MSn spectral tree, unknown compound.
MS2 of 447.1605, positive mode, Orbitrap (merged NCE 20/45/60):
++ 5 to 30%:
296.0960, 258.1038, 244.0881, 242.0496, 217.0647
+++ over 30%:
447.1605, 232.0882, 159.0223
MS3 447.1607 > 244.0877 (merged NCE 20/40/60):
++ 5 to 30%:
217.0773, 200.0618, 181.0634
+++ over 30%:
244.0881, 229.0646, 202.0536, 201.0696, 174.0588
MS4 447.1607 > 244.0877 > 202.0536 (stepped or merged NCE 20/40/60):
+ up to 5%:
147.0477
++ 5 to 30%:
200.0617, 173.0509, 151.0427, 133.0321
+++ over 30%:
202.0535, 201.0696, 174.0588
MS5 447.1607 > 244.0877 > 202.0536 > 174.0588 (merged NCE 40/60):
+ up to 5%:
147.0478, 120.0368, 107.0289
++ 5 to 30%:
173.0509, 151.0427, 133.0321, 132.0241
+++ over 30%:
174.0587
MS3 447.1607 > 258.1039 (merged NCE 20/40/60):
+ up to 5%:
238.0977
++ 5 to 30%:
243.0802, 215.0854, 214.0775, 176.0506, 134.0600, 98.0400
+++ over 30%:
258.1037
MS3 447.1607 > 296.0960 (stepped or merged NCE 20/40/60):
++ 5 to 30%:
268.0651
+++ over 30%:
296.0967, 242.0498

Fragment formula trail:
C20H24FN6O3S+ -(C6H11N3O2S)-> C14H13FN3O+
1. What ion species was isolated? [M+H]+
2. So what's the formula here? C20H23FN6O3S
3. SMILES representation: c1(S(=O)(=O)N(C)C2CN(c3ncnc(-c4ccc(OC)cc4)c3F)C2)c(C)n[nH]c1C
